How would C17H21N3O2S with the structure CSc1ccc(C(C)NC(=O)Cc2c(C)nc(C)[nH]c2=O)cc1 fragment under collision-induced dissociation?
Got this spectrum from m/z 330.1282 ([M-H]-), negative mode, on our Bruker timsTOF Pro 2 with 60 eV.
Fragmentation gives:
s [30-100%] | 135.0566 [C7H7N2O-] 137.0721 [C7H9N2O-]
m [5-30%] | 95.0619 [C5H7N2-] 136.0223 161.0599 163.0516 [C8H7N2O2-]
w [0-5%] | 150.0391 [C8H8NS-]
CCS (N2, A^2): 179.5
